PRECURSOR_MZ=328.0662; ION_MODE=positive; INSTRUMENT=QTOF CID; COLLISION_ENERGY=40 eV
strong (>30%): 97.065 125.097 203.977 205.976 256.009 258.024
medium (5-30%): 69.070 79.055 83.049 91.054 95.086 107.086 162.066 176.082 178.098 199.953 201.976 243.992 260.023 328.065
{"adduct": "[M+H]+", "formula": "C13H18BrN3O2", "smiles": "Cn1ncc(NC2C3CCOC3C2(C)C)c(Br)c1=O"}
